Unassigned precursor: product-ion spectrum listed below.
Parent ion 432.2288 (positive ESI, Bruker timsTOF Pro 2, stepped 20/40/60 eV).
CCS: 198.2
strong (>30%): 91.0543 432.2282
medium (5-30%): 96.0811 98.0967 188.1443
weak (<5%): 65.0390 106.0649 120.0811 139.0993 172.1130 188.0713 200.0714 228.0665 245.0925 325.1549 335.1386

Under [M+H]+, neutral M equals 432.2288 - 1.0073 = 431.2215 Da.
Candidate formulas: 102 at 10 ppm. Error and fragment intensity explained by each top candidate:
C19H29N9OS -0.1 ppm, 100%
C26H29N3O3 +1.5 ppm, 100%
C24H34NO4P -2.4 ppm, 100%
C25H34ClNO3 -2.8 ppm, 100%
C21H30ClN7O +3.4 ppm, 100%
Result: C26H29N3O3 (+1.5 ppm, RDBE 14). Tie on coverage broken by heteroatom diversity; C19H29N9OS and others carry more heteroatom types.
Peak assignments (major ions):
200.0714 C12H10NO2+, loss of C14H20N2O
188.1443 C13H18N+, loss of C13H12N2O3
98.0967 C6H12N+, loss of C20H18N2O3
96.0811 C6H10N+, loss of C20H20N2O3
91.0543 C7H7+, loss of C19H23N3O3; benzyl/tropylium
Record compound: N-(1-benzyl-2-methylpiperidin-4-yl)-2-[4-(pyridin-2-yloxy)phenoxy]acetamide [C26H29N3O3] CC1CC(NC(=O)COc2ccc(Oc3ccccn3)cc2)CCN1Cc1ccccc1
